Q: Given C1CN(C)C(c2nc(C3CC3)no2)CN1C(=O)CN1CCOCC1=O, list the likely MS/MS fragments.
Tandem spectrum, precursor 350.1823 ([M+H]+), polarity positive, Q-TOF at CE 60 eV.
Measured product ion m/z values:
83.061   3
84.069   7
86.061   100
98.084   9
99.092   13
114.055   50
142.050   5
